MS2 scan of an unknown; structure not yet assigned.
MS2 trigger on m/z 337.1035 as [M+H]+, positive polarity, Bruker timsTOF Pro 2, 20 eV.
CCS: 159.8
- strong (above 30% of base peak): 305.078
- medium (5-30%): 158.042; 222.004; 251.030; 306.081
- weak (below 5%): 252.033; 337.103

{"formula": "C13H18F2N2O4S", "smiles": "C1(OC)CCCN(S(=O)(=O)c2cccnc2OCC(F)F)C1"}
